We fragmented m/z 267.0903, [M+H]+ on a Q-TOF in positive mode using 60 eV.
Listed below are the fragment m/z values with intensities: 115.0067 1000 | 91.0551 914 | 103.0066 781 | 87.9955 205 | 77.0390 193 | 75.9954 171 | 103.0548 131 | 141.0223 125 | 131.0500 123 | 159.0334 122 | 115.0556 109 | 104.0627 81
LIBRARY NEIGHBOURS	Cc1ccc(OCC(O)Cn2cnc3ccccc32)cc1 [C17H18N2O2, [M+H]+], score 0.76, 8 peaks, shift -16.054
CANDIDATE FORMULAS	C10H18O6S (+2.3 ppm), C13H15ClN2O2 (+3.1 ppm), C9H8F2N8 (-3.7 ppm), C11H19FO2S2 (+7.4 ppm); 27 CHNOPSFCl formulas within 10 ppm
FORMULA	C13H15ClN2O2
NAME	1-(4-chloro-1H-pyrazol-1-yl)-3-(3-methylphenoxy)propan-2-ol
SMILES	Cc1cccc(OCC(O)Cn2cc(Cl)cn2)c1
